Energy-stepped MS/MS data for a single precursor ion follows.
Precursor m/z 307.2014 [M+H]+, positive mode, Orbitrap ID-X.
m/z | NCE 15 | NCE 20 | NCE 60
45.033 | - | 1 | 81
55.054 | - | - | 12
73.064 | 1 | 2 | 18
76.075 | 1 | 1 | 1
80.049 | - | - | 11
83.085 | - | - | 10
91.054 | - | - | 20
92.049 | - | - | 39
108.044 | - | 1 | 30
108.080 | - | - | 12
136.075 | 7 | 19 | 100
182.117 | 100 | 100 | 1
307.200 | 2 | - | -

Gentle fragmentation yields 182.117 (C10H16NO2+) as the main ion, while stronger fragmentation makes 136.075 (C8H10NO+) the main ion.
{"formula": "C17H26N2O3", "smiles": "CCOCCOc1ccccc1NC(=O)NC1CCCCC1"}
